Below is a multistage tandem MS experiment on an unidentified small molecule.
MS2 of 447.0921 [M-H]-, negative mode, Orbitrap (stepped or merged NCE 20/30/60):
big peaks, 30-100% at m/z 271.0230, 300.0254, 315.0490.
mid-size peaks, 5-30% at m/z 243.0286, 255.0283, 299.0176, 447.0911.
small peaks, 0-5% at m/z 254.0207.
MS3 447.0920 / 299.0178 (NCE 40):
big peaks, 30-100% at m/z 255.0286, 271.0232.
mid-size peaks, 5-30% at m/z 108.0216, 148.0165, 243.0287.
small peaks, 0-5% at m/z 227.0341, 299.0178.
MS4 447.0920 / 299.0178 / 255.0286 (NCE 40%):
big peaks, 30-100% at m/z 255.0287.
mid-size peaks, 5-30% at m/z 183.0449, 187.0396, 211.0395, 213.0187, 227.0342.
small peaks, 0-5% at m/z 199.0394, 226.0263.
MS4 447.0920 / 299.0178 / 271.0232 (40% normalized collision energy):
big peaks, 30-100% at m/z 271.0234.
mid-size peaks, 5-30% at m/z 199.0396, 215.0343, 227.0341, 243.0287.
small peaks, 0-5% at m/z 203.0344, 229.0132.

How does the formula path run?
C21H19O11-, minus C6H12O4 gives C15H7O7-, minus CO2 gives C14H7O5-
C21H19O11-, minus C6H12O4 gives C15H7O7-, minus CO gives C14H7O6-
FORMULA: C21H20O11
CLASS: Flavonoid glycosides
NP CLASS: Shikimates and Phenylpropanoids / Flavonoids / Flavonols
SMILES: c1(O)cc(O)c2c(=O)c(OC)c(-c3ccc(O)c(OC4OCC(O)C(O)C4O)c3)oc2c1
NAME: Quercetin 3-methyl ether 3'-xyloside
